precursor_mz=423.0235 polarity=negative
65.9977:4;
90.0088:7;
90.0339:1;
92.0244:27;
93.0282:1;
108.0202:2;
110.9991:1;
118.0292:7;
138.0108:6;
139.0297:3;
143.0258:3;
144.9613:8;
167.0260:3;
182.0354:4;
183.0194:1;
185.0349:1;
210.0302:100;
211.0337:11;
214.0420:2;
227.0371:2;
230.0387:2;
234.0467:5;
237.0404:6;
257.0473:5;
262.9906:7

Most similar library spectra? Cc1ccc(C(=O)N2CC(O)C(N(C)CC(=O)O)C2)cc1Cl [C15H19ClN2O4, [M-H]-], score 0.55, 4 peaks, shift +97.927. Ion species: [M-H]-. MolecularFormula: C18H12Cl2F2N4O2. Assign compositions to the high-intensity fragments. 237.0404 C12H5N4O2-; 210.0302 C11H4N3O2-; 182.0354 C10H4N3O-; 144.9613 C6H3Cl2-; 138.0108 C5HFN3O-; 118.0292 C7H4NO-; 92.0244 C4H2N3-; 90.0088 C4N3-. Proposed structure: O=C(Nc1cnn(C(F)F)c1)c1ccc(NC(=O)c2cc(Cl)cc(Cl)c2)cc1. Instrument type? Bruker timsTOF Pro 2. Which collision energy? 60 eV. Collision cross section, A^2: 215.4.
